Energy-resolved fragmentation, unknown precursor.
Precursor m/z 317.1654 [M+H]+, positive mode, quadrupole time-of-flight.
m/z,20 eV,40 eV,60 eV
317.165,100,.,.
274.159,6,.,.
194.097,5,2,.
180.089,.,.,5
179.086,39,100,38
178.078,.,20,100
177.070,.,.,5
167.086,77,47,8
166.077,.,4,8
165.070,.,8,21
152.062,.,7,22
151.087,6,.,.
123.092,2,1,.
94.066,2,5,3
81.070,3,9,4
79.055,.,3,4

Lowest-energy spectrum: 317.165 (C21H21N2O+) on top. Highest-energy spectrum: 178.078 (C14H10+) on top.
{"fragments": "179.086 C14H11+; 178.078 C14H10+; 167.086 C13H11+; 165.070 C13H9+; 152.062 C12H8+", "formula": "C21H20N2O", "smiles": "N#CC1(C(=O)N2Cc3ccccc3-c3ccccc3C2)CCCC1"}
